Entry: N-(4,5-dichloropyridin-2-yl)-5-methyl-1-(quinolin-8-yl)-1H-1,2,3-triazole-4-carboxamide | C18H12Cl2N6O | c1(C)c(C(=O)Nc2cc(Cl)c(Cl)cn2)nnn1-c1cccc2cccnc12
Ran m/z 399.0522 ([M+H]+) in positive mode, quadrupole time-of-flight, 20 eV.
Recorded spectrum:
5-30%:
171.0914, 183.0923, 188.9989, 226.9782, 237.0778, 343.0520
30-100%:
169.0765, 181.0762, 188.9621, 209.0723, 371.0468, 399.0531
CCS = 195.6
